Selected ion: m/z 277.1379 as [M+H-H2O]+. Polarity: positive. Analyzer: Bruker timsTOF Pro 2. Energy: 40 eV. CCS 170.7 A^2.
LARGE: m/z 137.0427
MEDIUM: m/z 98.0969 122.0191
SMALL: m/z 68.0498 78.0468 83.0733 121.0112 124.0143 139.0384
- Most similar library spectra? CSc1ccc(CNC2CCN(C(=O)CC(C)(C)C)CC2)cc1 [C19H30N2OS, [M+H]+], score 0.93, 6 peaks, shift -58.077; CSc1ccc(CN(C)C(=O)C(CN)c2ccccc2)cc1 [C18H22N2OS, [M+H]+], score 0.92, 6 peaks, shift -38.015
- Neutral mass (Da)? 294.1402
- Assigned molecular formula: C15H22N2O2S
- Determine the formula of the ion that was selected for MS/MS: C15H21N2OS+
- What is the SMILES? CSc1ccc(CNC(=O)N(C)CC(O)C2CC2)cc1
